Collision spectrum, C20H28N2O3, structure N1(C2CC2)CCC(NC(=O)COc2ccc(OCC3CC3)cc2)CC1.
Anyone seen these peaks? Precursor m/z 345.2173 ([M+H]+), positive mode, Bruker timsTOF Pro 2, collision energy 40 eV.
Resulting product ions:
70.065 11
80.050 3
82.066 11
84.081 25
96.082 17
108.081 21
122.097 11
123.105 22
124.113 100
125.084 8
139.124 4
153.104 8
167.118 4
177.092 7
288.160 5
345.217 9
